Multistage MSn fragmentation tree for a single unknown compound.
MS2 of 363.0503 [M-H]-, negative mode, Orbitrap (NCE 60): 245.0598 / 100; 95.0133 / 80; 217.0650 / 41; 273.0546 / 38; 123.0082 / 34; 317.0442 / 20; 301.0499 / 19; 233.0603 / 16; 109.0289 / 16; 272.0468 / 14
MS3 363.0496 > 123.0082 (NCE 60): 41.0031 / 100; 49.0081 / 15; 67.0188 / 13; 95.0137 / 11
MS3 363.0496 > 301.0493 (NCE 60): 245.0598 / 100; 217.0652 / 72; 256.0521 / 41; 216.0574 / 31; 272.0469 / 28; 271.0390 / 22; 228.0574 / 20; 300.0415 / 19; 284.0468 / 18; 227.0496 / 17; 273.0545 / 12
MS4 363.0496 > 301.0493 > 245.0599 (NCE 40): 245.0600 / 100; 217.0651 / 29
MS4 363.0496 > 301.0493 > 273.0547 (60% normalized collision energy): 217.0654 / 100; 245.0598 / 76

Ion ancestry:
C20H11O7- -(C14H8O4)-> C6H3O3-
C20H11O7- -(CH2O3)-> C19H9O4- -(C2O2)-> C17H9O2-
C20H11O7- -(CH2O3)-> C19H9O4- -(CO)-> C18H9O3-
Q: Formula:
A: C20H12O7
Q: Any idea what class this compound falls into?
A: Organoheterocyclic compounds > Benzopyrans > 1-benzopyrans
Q: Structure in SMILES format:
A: Oc1ccc2c(c1O)Oc1c(ccc(O)c1O)C21OC(=O)c2ccccc21
Q: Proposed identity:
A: Gallein
